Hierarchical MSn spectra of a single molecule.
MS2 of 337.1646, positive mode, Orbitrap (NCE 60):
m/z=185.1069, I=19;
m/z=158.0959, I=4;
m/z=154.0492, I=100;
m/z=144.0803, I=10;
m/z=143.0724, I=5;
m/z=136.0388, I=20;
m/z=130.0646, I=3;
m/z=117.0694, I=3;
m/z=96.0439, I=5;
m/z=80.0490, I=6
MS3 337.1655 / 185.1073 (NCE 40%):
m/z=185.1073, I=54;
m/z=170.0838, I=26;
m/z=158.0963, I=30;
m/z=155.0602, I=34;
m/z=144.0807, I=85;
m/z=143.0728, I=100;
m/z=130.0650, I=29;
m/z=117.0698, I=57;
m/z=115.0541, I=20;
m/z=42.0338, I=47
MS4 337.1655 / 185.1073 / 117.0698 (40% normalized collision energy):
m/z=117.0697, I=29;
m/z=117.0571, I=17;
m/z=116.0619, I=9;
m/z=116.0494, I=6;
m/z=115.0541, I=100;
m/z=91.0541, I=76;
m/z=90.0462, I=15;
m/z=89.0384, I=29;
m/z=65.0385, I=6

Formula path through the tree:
C19H21N4O2+, minus C7H8N2O2 gives C12H13N2+
adduct	[M+H]+
formula	C19H20N4O2
smiles	Cn1cc(-c2ccc(CCNC(=O)c3cccn(C)c3=O)cc2)cn1
name	1-methyl-N-{2-[4-(1-methyl-1H-pyrazol-4-yl)phenyl]ethyl}-2-oxo-1,2-dihydropyridine-3-carboxamide
